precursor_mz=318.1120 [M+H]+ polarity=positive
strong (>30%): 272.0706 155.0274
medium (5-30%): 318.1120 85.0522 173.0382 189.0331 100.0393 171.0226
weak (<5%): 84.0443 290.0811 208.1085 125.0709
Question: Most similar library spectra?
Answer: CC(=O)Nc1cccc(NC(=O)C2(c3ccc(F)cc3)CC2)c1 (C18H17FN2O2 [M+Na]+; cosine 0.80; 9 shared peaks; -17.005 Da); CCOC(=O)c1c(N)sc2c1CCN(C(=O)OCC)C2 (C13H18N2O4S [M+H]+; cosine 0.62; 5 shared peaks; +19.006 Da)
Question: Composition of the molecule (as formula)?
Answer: C12H19N3O5S
Question: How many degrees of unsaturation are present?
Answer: 5
Question: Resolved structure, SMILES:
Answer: CCOC(=O)c1cn(CC)nc1S(=O)(=O)N1CCOCC1
Question: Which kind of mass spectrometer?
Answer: Orbitrap ID-X
Question: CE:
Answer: NCE 15
